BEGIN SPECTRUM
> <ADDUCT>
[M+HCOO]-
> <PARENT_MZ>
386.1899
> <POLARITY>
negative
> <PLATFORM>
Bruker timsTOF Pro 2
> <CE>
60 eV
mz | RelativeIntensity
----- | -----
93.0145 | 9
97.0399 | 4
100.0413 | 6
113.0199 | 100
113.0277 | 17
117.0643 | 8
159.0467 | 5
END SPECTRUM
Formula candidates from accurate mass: C17H25F2N3O2 (+0.6 ppm), C15H30F2NO3P (-4.2 ppm), C12H28FN5O3S (+5.9 ppm); 31 CHNOPSFCl formulas within 10 ppm. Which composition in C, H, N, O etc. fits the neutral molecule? C17H25F2N3O2. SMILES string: CC(C)N1CCC(NC(=O)NCCCO)C1c1ccc(F)c(F)c1.
